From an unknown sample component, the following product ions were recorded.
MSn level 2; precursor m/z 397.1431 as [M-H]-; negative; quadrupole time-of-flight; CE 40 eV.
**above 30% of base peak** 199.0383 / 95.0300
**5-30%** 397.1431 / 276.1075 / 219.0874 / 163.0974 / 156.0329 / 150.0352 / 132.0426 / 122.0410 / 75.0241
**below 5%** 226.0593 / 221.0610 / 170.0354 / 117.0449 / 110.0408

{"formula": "C19H19FN6O3", "smiles": "Cn1cc(N2CCCC(NC(=O)c3nn(-c4ccccc4F)cc3O)C2=O)cn1"}
